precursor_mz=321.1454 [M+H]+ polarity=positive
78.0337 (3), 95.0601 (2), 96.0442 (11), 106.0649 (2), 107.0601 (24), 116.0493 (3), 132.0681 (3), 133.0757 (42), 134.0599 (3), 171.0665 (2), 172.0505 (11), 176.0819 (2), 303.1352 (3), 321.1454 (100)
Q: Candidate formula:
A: C17H16N6O
Q: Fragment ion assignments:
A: 172.0505 C9H6N3O+; 133.0757 C8H9N2+; 107.0601 C6H7N2+
Q: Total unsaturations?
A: 13
Q: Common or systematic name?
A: 2-phenyl-N-[1-(pyridin-2-yl)azetidin-3-yl]-2H-1,2,3-triazole-4-carboxamide
Q: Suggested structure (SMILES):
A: O=C(NC1CN(c2ccccn2)C1)c1cnn(-c2ccccc2)n1
Q: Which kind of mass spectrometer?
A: Orbitrap ID-X
Q: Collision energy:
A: NCE 15/20/60 merged
